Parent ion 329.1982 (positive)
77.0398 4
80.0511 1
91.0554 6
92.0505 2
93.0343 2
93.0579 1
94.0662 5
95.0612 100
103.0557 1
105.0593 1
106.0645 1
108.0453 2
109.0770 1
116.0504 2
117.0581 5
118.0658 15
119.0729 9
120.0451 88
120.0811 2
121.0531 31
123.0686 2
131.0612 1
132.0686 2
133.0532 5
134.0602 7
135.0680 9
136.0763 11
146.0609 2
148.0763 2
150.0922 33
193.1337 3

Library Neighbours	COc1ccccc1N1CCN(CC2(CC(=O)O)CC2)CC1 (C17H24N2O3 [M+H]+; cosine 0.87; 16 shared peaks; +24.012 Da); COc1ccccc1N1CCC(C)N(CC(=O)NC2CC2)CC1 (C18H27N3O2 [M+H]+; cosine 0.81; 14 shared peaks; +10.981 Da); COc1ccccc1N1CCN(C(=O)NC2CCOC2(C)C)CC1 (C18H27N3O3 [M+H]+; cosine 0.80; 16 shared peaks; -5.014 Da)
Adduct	[M+H]+
Formula	C18H24N4O2
Precursor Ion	C18H25N4O2+
Fragments	150.0922 C9H12NO+, 120.0451 C7H6NO+, 95.0612 C5H7N2+
Rdbe	9
Smiles	COc1ccccc1N1CCN(C(=O)CCc2cnn(C)c2)CC1
Name	1-[4-(2-methoxyphenyl)piperazin-1-yl]-3-(1-methyl-1H-pyrazol-4-yl)propan-1-one
Instrument	Bruker timsTOF Pro 2
Collision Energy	60 eV
Ccs	174.2
